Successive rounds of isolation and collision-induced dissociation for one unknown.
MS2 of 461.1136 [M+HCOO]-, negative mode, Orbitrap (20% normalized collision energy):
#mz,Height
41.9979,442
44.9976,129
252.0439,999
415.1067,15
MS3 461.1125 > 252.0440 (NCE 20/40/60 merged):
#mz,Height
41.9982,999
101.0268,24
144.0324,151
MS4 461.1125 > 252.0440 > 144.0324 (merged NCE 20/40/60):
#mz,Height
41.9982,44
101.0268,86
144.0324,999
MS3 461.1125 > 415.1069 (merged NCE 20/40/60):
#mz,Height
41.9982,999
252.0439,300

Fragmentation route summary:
C20H21N4O7S- -(C10H11NO4)-> C10H10N3O3S- -(C2H6NO2S)-> C8H4N2O-
C20H21N4O7S- -(CH2O2)-> C19H19N4O5S-
1. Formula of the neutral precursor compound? C19H20N4O5S
2. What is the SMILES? COc1ccccc1CNC(=O)c1nnc(-c2ccc(S(=O)(=O)N(C)C)cc2)o1
3. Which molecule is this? 5-[4-(DIMETHYLSULFAMOYL)PHENYL]-N-[(2-METHOXYPHENYL)METHYL]-1,3,4-OXADIAZOLE-2-CARBOXAMIDE
